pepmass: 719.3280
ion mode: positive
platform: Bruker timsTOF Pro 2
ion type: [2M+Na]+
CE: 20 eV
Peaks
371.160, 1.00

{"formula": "C19H20N6O"}
